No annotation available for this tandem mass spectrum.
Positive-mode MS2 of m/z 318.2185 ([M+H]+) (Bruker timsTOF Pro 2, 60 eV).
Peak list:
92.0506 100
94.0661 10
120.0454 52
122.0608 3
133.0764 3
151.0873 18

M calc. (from [M+H]+): 318.2185 - 1.0073 = 317.2112 Da
Tolerance 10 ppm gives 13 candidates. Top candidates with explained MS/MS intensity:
C11H27N9S +0.7 ppm, 69%
C18H27N3O2 +2.8 ppm, 100%
C11H24FN9O +7.7 ppm, 71%
C13H25F2N7 -8.6 ppm, 69%
C23H27N -9.9 ppm, 59%
The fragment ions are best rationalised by C18H27N3O2 (delta +2.8 ppm, RDBE 7).
Interpreting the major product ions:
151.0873 C8H11N2O+, loss of C10H17NO
133.0764 C8H9N2+, loss of C10H19NO2
120.0454 C7H6NO+, loss of C11H22N2O
94.0661 C6H8N+, loss of C12H20N2O2
92.0506 C6H6N+, loss of C12H22N2O2
Interpreted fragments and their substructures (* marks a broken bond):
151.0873 *N(C)C(=O)c1cncc(C)c1
120.0454 *C(=O)c1cncc(C)c1
94.0661 *c1cncc(C)c1
92.0506 *c1cncc(C)c1
Which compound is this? N-[(1R,2S)-2-(3-methoxypyrrolidin-1-yl)cyclopentyl]-N,5-dimethylpyridine-3-carboxamide, C18H27N3O2, SMILES COC1CCN(C2CCCC2N(C)C(=O)c2cncc(C)c2)C1.
